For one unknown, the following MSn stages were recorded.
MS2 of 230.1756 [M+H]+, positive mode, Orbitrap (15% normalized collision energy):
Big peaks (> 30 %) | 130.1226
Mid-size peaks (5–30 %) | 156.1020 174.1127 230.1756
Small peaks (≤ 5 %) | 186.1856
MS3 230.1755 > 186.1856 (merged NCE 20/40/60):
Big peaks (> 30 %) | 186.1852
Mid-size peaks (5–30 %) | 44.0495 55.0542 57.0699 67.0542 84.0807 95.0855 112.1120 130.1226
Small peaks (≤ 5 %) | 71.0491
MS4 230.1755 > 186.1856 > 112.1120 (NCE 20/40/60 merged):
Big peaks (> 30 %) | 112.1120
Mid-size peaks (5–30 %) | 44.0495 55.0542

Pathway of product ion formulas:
C12H24NO3+ -(CO2)-> C11H24NO+ -(C4H10O)-> C7H14N+
{"formula": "C12H23NO3", "class": "Piperidinecarboxylic acids and derivatives", "name": "Icaridin", "smiles": "C(O)CC1CCCCN1C(=O)OC(C)CC"}
